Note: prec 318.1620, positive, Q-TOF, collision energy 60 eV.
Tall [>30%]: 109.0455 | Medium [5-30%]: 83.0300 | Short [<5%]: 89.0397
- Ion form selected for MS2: [M+H]+
- Candidate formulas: C17H20FN3O2 (+2.4 ppm), C9H24FN5O4S (+4.5 ppm), C12H21ClFN7 (+5.1 ppm), C13H26ClF2NO3 (-7.0 ppm); 31 CHNOPSFCl formulas within 10 ppm
- Deduce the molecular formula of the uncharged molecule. C17H20FN3O2
- Interpreted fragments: 109.0455 C7H6F+
- SMILES: Cc1cc(C(=O)N2CCN(Cc3ccc(F)cc3)CC2C)no1
